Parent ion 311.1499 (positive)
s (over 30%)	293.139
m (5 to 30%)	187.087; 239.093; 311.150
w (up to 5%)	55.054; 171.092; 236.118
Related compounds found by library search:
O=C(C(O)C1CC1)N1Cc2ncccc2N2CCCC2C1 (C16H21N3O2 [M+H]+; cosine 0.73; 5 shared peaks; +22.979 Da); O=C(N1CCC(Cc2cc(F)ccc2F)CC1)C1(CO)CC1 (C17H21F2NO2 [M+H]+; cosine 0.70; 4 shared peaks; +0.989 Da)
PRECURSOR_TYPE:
[M+H]+
Formulas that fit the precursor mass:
C17H18N4O2 (-1.1 ppm), C14H27FO2S2 (-3.3 ppm), C10H15FN10O (+3.8 ppm); 18 CHNOPSFCl formulas within 5 ppm
MolecularFormula:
C17H18N4O2
Q: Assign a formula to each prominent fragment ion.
293.139 C17H17N4O+; 239.093 C13H11N4O+; 187.087 C11H11N2O+
What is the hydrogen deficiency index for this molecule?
11
Can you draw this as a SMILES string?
OC(c1ccccc1)c1cnn(Cc2nc(CC3CC3)no2)c1
MS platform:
Orbitrap ID-X
Energy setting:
NCE 15%
